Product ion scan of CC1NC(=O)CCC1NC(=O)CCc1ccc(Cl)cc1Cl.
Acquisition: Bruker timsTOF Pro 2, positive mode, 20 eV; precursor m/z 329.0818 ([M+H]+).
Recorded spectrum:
peak_list <- data.frame(MZ = c(111.092, 112.076, 113.060, 129.103, 158.977, 172.993, 202.019, 218.014, 248.025, 311.072, 312.056, 329.083),
  ab = c(5, 47, 3, 61, 48, 8, 4, 2, 57, 7, 43, 100),
  annotation = c("C6H11N2+", "C6H10NO+", NA, "C6H13N2O+", "C7H5Cl2+", "C8H7Cl2+", "C9H10Cl2N+", "C9H10Cl2NO+", NA, "C15H17Cl2N2O+", "C15H16Cl2NO2+", "C15H19Cl2N2O2+"))
Ion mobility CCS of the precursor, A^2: 168.2
